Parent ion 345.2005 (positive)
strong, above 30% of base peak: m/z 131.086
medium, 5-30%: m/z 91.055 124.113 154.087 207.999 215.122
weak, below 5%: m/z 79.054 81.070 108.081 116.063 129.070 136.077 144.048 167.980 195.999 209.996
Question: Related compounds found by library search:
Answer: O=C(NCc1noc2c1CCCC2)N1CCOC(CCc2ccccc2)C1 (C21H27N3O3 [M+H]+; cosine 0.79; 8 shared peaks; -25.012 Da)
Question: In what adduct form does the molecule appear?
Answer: [M+H]+
Question: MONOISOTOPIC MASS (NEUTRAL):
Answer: 344.1922
Question: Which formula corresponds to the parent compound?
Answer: C20H28N2OS
Question: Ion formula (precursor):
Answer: C20H29N2OS+
Question: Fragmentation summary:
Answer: 215.122 C10H19N2OS+, 131.086 C10H11+, 124.113 C8H14N+, 91.055 C7H7+
Question: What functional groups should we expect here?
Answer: amide, tertiary amine, thioether, benzene ring, piperidine
Question: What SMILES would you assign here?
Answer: O=C(CSC1CCCc2ccccc21)NC1CCN(C2CC2)CC1
Question: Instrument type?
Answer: Bruker timsTOF Pro 2
Question: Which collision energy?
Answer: 40 eV
Question: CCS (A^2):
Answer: 180.4
